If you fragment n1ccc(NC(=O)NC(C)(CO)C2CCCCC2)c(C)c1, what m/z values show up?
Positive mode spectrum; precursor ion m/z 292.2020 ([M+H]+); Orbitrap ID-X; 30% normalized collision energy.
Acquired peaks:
158.154 24 C9H20NO+
152.082 106 C7H10N3O+
135.055 172 C7H7N2O+
109.076 999 C6H9N2+
